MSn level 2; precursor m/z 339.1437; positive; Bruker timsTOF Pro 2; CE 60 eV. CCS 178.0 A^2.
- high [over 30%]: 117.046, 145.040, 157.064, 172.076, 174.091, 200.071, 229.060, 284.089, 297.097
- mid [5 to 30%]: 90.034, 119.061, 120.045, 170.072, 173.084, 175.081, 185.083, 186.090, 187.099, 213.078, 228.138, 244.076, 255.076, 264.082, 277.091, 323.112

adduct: [M+H]+
formula: C16H17F3N4O
fragments: 323.112 C15H14F3N4O+; 297.097 C13H12F3N4O+; 284.089 C12H11F3N4O+; 277.091 C13H11F2N4O+; 264.082 C12H10F2N4O+; 244.076 C12H9FN4O+; 213.078 C11H9N4O+; 90.034 C6H4N+
rdbe: 9
smiles: O=C(CC(F)(F)F)Nc1cccc(-c2nnc3n2CCCCC3)c1
